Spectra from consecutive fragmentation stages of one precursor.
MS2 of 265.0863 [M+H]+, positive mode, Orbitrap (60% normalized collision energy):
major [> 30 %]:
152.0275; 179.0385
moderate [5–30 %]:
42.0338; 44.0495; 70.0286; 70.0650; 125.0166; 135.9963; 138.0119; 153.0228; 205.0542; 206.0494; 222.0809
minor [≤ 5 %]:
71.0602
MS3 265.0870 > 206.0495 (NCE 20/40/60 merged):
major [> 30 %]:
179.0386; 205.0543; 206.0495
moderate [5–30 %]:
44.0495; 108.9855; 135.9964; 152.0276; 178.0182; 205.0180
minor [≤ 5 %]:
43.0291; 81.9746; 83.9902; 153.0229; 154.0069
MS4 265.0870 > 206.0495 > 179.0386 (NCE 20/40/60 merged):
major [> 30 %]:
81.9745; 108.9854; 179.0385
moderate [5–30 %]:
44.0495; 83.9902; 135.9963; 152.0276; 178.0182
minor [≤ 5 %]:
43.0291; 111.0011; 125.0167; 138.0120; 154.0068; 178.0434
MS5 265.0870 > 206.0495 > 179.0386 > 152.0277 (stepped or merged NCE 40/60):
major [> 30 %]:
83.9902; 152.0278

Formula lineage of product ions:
C10H13N6OS+ -(C2H5NO)-> C8H8N5S+ -(CHN)-> C7H7N4S+ -(CHN)-> C6H6N3S+
Formula: C10H12N6OS
Smiles: NC(=O)N1CCN(c2ncnc3scnc23)CC1
